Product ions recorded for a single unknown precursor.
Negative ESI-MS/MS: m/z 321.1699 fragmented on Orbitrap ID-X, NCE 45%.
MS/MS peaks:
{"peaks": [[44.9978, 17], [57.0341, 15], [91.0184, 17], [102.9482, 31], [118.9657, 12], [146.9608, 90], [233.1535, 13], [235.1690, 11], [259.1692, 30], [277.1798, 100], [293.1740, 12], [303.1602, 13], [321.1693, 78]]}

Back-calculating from [M-H]-, 321.1699 + 1.0073 yields a neutral mass of 322.1772 Da.
Note: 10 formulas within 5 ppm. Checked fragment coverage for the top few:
C13H27ClN4O3 0.0 ppm, 15%
C12H27N4O4P +0.6 ppm, 16%
C16H28F2O2S -2.0 ppm, 43%
C18H26O5 -2.6 ppm, 59%
C11H26N6O3S -4.8 ppm, 40%
The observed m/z 259.1692 matches C17H23O2-, which is contained in C18H26O5 and absent from C16H28F2O2S.
Most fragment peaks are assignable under C18H26O5, so it is kept (-2.6 ppm, RDBE 6).
Fragment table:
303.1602 C18H23O4-, loss of water (H2O)
293.1740 C17H25O4-, loss of carbon monoxide (CO)
277.1798 C17H25O3-, loss of carbon dioxide (CO2)
259.1692 C17H23O2-, loss of CH2O3
The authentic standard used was Zeranol, C18H26O5, SMILES CC1CCCC(O)CCCCCc2cc(O)cc(O)c2C(=O)O1.
Structural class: Phenylpropanoids and polyketides > Macrolides and analogues
